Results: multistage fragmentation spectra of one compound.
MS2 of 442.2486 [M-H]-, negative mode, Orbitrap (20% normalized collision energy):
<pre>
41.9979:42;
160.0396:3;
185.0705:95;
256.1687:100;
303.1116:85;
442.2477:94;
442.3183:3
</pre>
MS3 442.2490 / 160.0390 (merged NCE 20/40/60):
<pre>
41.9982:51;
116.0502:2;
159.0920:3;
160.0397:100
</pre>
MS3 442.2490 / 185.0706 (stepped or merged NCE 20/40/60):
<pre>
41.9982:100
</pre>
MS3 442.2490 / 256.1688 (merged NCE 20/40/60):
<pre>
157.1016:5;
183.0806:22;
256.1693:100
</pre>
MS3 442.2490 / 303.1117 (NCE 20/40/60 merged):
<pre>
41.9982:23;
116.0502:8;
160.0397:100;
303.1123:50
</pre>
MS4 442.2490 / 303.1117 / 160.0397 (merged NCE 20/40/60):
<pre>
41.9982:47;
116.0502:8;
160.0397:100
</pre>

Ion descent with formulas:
C28H32N3O2-, minus C17H23NO gives C11H9N2O-
C28H32N3O2-, minus C11H10N2O gives C17H22NO-
C28H32N3O2-, minus C9H17N gives C19H15N2O2-, minus C10H9N gives C9H6NO2-
Top-ranked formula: C28H33N3O2
Chemical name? EiM08-30567
What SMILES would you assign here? CCCCN1C(=O)c2ccccc2C(C(=O)NCCc2c[nH]c3ccccc23)C12CCCC2
